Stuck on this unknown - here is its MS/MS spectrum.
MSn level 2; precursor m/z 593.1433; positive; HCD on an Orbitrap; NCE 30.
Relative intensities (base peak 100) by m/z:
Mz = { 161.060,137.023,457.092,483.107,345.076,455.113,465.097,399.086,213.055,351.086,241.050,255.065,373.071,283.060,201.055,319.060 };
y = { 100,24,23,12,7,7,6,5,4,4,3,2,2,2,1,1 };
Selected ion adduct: [M+H]+. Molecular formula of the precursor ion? C34H25O10+. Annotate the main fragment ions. 483.107 C28H19O8+, 465.097 C28H17O7+, 457.092 C26H17O8+, 455.113 C27H19O7+, 399.086 C24H15O6+, 345.076 C21H13O5+, 161.060 C10H9O2+, 137.023 C7H5O3+. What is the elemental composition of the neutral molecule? C34H24O10. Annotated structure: C12CC(C)(Oc3cc(O)ccc31)C(=O)C1c3c(O)cc(-c4cc5ccc(O)cc5o4)cc3OC3(c4ccc(O)cc4O)OC213. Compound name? Mulberrofuran q. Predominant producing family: Moraceae.
